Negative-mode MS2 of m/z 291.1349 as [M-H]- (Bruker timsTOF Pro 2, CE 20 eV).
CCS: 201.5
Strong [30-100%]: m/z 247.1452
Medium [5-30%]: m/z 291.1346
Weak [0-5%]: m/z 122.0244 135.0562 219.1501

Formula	C15H20N2O4
Neutral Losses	CO2 (carbon dioxide) to 247.1452
Smiles	CN(CCC1CCOCC1)C(=O)c1ccc(C(=O)O)cn1
